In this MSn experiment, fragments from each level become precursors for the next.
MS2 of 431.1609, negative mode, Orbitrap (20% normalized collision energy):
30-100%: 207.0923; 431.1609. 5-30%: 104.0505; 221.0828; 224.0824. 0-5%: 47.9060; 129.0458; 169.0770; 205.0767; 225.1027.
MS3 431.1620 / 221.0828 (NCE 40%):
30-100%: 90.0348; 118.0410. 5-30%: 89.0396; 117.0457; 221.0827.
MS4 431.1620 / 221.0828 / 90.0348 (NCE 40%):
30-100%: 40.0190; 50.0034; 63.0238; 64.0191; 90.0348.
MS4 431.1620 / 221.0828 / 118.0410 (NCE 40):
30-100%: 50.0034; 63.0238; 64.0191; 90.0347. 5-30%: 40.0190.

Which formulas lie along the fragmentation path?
C26H19N6O-, minus C13H10N2O gives C13H9N4-
{"adduct": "[M-H]-", "formula": "C26H20N6O", "name": "IWP-O1", "smiles": "O=C(Cn1nnc(-c2ccncc2)c1-c1ccccc1)Nc1ccc(-c2ccccc2)cn1"}
